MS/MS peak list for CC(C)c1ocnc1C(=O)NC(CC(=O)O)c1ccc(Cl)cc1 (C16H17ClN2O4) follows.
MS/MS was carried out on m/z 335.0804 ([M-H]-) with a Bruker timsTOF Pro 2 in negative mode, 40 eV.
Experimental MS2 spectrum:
80.0498(36) C5H6N-
82.0652(8) C5H8N-
83.0500(11)
95.0409(3)
108.0452(8) C6H6NO-
110.0611(63) C6H8NO-
125.0726(100) C6H9N2O-
135.0568(10) C7H7N2O-
138.0420(4) C6H6N2O2-
153.0660(43) C7H9N2O2-
CCS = 182.3
